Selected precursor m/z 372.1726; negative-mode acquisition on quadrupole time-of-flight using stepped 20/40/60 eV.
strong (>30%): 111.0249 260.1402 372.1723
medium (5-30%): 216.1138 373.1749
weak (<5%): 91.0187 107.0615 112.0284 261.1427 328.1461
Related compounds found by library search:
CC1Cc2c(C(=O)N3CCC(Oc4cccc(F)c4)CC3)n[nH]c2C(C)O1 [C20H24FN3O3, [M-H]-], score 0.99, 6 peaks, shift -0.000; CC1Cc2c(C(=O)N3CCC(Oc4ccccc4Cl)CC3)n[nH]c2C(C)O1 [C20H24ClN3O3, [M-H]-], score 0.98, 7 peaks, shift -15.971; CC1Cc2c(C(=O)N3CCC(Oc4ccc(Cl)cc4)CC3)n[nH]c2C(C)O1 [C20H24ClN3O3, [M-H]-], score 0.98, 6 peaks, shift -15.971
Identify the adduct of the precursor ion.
[M-H]-
Neutral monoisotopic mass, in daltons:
373.1802
Which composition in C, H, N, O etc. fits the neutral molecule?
C20H24FN3O3
Annotate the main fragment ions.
260.1402 C14H18N3O2-; 216.1138 C12H14N3O-; 111.0249 C6H4FO-
What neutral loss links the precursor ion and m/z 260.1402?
C6H5FO
Groups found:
amide, benzene ring, piperidine, pyrazole, aryl fluoride
Structure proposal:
CC1Cc2c(C(=O)N3CCC(Oc4ccc(F)cc4)CC3)n[nH]c2C(C)O1
